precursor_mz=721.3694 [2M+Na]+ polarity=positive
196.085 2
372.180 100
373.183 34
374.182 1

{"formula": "C20H23N5O", "fragments": "372.180 C20H23N5NaO+", "smiles": "CN(C)c1cccc(CNC(=O)Nc2nn(C)cc2-c2ccccc2)c1", "instrument": "Bruker timsTOF Pro 2", "collision_energy": "40 eV", "ccs": "269.7"}
